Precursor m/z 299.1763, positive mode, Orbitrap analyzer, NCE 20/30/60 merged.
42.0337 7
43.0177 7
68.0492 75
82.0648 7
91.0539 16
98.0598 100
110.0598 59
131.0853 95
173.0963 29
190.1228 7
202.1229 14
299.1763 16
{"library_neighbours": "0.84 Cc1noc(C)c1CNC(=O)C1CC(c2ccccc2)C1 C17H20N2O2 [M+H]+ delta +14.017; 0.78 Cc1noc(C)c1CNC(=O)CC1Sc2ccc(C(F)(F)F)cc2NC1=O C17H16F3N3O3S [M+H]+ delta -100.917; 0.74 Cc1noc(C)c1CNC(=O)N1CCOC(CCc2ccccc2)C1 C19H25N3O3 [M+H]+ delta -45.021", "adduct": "[M+H]+", "candidate_formulas": "C13H25F3N2S (-0.1 ppm), C11H22N8S (+0.7 ppm), C16H27O3P (-2.5 ppm), C18H22N2O2 (+3.0 ppm), C8H23FN8OS (-3.1 ppm); 12 CHNOPSFCl formulas within 5 ppm", "formula": "C18H22N2O2", "precursor_ion": "C18H23N2O2+", "fragments": "173.0963 C12H13O+; 131.0853 C10H11+; 110.0598 C6H8NO+; 98.0598 C5H8NO+; 68.0492 C4H6N+", "smiles": "Cc1noc(C)c1CNC(=O)CC1CCCc2ccccc21"}
